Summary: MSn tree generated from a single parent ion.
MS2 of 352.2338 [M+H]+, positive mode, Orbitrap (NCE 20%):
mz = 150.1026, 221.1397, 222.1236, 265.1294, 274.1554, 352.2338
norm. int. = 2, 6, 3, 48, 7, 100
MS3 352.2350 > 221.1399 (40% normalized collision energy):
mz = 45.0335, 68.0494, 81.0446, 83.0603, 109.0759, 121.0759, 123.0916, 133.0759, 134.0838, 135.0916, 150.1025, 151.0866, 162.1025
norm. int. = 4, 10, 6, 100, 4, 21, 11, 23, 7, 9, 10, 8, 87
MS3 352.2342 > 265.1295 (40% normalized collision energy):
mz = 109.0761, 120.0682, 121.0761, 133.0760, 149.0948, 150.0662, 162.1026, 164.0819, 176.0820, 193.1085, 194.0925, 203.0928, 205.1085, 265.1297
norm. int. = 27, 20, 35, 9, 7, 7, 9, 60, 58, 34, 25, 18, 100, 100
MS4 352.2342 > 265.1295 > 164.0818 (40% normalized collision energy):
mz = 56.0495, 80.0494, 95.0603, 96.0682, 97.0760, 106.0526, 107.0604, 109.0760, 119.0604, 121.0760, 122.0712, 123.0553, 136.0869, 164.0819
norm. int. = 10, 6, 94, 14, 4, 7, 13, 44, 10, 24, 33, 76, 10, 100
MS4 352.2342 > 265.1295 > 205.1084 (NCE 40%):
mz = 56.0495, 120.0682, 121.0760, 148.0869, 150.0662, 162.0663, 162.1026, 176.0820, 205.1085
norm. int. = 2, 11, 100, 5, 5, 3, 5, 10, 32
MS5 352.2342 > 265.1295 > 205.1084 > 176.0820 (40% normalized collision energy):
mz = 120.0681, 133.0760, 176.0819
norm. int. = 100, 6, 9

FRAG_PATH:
C17H30N5O3+ -(C6H13NO2)-> C11H17N4O+
C17H30N5O3+ -(C5H13N)-> C12H17N4O3+ -(C4H7NO2)-> C8H10N3O+
C17H30N5O3+ -(C5H13N)-> C12H17N4O3+ -(C2H4O2)-> C10H13N4O+ -(CH3N)-> C9H10N3O+
{"formula": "C17H29N5O3", "smiles": "COCC(=O)NC1CN(C(=O)N(C)CC(C)C)CC1c1nccn1C"}
